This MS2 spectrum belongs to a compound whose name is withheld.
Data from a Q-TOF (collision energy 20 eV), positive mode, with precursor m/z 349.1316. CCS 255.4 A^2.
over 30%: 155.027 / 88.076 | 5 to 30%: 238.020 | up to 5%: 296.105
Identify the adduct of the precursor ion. [M+NH4]+
Deduce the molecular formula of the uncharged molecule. C18H18ClNO3
Top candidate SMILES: COc1cccc(CN2C(=O)C3C4C=CC(CC4)C3C2=O)c1Cl
